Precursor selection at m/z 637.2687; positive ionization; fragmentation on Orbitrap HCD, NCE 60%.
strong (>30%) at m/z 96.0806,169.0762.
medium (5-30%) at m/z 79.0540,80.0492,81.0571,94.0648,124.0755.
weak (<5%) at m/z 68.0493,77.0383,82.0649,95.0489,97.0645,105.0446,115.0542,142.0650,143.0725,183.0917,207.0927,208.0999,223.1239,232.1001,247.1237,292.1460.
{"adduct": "[M+H]+", "neutral_mass": "636.2607", "precursor_ion": "C32H36F3N8OS+", "fragments": "169.0762 C11H9N2+, 96.0806 C6H10N+, 79.0540 C6H7+", "formula": "C32H35F3N8OS", "rdbe": "18", "class": "Organoheterocyclic compounds > Indoles and derivatives > N-alkylindoles", "groups": "tertiary amine; nitrile; benzene ring; indole; piperidine; thiophene; pyrimidine", "smiles": "CNc1nc(NC2CCN(Cc3ccc4c(cc(C#N)n4CC45CC(NC=O)(C4)C5)c3C)CC2)c2cc(CC(F)(F)F)sc2n1"}
